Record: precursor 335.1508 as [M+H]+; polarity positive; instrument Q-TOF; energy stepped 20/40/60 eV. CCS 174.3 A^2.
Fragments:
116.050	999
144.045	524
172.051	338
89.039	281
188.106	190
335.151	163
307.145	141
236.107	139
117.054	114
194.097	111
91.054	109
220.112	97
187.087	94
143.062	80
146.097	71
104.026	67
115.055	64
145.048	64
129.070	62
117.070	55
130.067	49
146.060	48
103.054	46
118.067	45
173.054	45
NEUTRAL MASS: 334.1430
PRECURSOR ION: C19H19N4O2+
FRAGMENTS: 236.107 C16H14NO+; 172.051 C9H6N3O+; 144.045 C9H6NO+; 116.050 C8H6N+; 89.039 C7H5+
DIAGNOSTIC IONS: 91.054 = benzyl/tropylium
FORMULA: C19H18N4O2
RDBE: 13
GROUPS: amide, benzene ring, morpholine
SMILES: c1(C2CN(C(=O)c3ccccc3-n3ccnn3)CCO2)ccccc1
NAME: 2-phenyl-4-[2-(1H-1,2,3-triazol-1-yl)benzoyl]morpholine
